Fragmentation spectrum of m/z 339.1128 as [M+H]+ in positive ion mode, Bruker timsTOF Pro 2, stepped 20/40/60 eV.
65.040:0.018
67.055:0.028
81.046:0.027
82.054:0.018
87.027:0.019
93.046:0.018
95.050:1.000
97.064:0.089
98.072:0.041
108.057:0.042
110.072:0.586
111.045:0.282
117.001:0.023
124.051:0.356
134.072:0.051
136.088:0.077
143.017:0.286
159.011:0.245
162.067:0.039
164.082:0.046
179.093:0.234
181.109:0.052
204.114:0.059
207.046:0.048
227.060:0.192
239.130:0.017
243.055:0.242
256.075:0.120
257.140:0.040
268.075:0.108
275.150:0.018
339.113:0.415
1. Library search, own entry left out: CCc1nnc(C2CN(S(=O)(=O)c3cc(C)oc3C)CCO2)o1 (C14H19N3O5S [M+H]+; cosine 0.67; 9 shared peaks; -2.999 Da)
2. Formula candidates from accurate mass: C14H18N4O4S (+1.9 ppm), C12H20F2N4OS2 (+2.6 ppm), C10H22Cl2F2N4O2 (-9.7 ppm); 83 CHNOPSFCl formulas within 10 ppm
3. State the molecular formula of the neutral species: C14H18N4O4S
4. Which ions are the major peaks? 159.011 C6H7O3S+, 143.017 C6H7O2S+, 124.051 C5H6N3O+, 110.072 C5H8N3+, 95.050 C6H7O+
5. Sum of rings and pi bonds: 8
6. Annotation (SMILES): Cc1cc(S(=O)(=O)NC2CCN(c3ccn(C)n3)C2=O)c(C)o1
